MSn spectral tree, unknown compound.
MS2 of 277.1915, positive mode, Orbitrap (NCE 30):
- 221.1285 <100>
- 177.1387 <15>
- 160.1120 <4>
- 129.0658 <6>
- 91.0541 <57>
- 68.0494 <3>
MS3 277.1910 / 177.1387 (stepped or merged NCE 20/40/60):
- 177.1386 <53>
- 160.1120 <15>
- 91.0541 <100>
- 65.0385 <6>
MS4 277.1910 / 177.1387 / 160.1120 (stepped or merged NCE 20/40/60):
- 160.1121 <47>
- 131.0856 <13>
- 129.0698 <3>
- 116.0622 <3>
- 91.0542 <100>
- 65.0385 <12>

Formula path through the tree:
C16H25N2O2+, minus C5H8O2 gives C11H17N2+, minus H3N gives C11H14N+
1. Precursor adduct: [M+H]+
2. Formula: C16H24N2O2
3. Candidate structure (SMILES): CC(C)(C)OC(=O)NC1CCN(Cc2ccccc2)C1
